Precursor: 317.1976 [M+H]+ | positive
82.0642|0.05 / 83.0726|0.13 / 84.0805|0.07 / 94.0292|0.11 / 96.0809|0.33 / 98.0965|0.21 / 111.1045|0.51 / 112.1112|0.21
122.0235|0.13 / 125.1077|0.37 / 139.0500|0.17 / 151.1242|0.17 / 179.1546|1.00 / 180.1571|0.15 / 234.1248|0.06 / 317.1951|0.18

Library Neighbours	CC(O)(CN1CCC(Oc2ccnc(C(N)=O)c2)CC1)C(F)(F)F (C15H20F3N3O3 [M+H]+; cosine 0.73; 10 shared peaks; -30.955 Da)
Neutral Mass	316.1899
Formula	C17H24N4O2
Precursor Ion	C17H25N4O2+
Fragments	179.1546 C11H19N2+; 151.1242 C9H15N2+; 139.0500 C6H7N2O2+; 125.1077 C7H13N2+; 111.1045 C7H13N+; 98.0965 C6H12N+; 96.0809 C6H10N+; 83.0726 C5H9N+
Smiles	CC(C)(C#N)CCN1CCC(Oc2ccnc(C(N)=O)c2)CC1
Instrument	Bruker timsTOF Pro 2
Collision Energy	40 eV
Ccs	185.5
